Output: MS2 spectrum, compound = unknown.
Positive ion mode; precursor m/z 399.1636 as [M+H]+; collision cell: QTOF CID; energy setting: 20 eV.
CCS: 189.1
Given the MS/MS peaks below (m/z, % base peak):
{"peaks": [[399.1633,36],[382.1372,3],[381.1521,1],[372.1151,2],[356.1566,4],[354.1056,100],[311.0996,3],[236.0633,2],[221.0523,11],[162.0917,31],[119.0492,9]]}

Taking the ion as [M+H]+, the neutral mass is 399.1636 - 1.0073 = 398.1563 Da.
Formula: C21H20F2N4O2, +2.2 ppm, RDBE 13 (one of 132 candidates at 10 ppm).
My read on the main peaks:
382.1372 C21H18F2N3O2+, loss of ammonia (H3N)
354.1056 C19H14F2N3O2+, loss of dimethylamine or ethylamine (C2H7N)
311.0996 C18H13F2N2O+, loss of C3H8N2O
221.0523 C11H7F2N2O+, loss of C10H14N2O
162.0917 C10H12NO+, loss of C11H9F2N3O
119.0492 C8H7O+, loss of C13H14F2N4O
Assigned: 1-(2,6-difluorophenyl)-N-{[3-(ethylcarbamoyl)phenyl]methyl}-4-methyl-1H-pyrazole-3-carboxamide / C21H20F2N4O2 / CCNC(=O)c1cccc(CNC(=O)c2nn(-c3c(F)cccc3F)cc2C)c1
